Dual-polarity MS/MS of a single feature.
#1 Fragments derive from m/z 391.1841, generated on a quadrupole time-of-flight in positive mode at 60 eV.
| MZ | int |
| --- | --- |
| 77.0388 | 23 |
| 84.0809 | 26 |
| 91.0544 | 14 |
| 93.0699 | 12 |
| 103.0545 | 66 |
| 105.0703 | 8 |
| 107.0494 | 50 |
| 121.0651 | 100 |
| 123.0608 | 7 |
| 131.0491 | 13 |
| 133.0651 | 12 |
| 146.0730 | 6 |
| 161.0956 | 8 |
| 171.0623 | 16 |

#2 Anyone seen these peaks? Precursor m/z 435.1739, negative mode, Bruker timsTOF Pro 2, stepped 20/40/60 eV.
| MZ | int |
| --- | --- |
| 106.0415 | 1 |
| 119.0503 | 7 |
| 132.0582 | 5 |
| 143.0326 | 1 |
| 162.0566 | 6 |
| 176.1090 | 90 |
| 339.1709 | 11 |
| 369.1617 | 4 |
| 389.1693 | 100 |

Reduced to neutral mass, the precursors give 390.1768 from 391.1841 as [M+H]+; 390.1757 from 435.1739 as [M+HCOO]-.
formula	C21H24F2N2O3
fragments	from the [M+HCOO]- precursor, 389.1693 C21H23F2N2O3-; 339.1709 C20H23N2O3-; 162.0566 C9H8NO2-; 132.0582 C9H8O-; 119.0503 C8H7O-
smiles	CC(NC(=O)N1CCC(c2ccc(O)cc2)CC1)c1cccc(OC(F)F)c1
name	N-{1-[3-(difluoromethoxy)phenyl]ethyl}-4-(4-hydroxyphenyl)piperidine-1-carboxamide
